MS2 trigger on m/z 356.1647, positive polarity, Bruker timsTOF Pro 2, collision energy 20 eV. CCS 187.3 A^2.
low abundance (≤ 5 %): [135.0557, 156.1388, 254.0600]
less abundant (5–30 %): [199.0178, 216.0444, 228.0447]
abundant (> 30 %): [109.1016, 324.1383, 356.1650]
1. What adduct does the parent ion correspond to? [M+H]+
2. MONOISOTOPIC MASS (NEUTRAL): 355.1566
3. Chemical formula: C16H25N3O4S
4. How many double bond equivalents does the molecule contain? 6
5. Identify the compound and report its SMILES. C1CCN(C(=O)c2ccc(S(=O)(=O)NC)nc2)C1(CCC)COC
